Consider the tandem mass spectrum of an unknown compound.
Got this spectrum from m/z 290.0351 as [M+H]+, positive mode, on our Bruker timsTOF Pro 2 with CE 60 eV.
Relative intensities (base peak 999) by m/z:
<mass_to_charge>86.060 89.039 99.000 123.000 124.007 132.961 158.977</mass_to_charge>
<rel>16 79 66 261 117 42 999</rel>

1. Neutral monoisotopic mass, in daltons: 289.0272
2. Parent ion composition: C12H14Cl2NO3+
3. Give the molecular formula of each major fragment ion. 158.977 C7H5Cl2+; 124.007 C7H5Cl+; 123.000 C7H4Cl+; 89.039 C7H5+
4. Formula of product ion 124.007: C7H5Cl+
5. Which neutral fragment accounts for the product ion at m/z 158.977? C5H9NO3
6. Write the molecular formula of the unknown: C12H13Cl2NO3
7. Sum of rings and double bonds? 6
8. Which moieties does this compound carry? carboxylic acid, amide, benzene ring, aryl chloride
9. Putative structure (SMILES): CN(CCC(=O)O)C(=O)Cc1ccc(Cl)cc1Cl
